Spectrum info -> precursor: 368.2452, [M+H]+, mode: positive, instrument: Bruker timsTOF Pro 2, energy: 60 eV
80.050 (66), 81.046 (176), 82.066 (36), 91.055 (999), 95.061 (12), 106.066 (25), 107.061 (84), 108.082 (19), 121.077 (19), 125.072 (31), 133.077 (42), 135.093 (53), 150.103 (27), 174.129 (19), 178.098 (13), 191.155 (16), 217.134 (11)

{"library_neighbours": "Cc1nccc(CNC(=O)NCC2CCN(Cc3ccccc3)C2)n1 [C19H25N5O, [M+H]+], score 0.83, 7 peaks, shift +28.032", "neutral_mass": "367.2372", "formula": "C21H29N5O", "precursor_ion": "C21H30N5O+", "groups": "tertiary amine, urea, benzene ring, piperidine, pyrrolidine, pyrazole", "smiles": "O=C(NCC1CCN(Cc2ccccc2)C1)N1CCCCC1c1cn[nH]c1"}
